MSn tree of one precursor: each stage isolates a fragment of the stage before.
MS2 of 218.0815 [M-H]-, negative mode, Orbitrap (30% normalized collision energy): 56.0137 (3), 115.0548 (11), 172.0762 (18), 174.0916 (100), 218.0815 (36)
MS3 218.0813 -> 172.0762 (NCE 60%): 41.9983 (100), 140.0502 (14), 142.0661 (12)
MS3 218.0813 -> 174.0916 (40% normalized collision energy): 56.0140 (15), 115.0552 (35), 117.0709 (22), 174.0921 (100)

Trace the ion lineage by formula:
C12H12NO3- -(CH2O2)-> C11H10NO-
C12H12NO3- -(CO2)-> C11H12NO-
1. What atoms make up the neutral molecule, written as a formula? C12H13NO3
2. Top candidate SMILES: O=C(O)CNC(=O)c1ccc2c(c1)CCC2
